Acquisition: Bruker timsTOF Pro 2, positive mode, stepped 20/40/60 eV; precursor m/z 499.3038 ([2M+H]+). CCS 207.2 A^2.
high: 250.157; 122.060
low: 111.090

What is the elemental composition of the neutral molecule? C13H19N3O2. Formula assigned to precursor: C26H39N6O4+. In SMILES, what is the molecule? CCc1[nH]ccc1C(=O)N1CCNC(=O)CC1C.
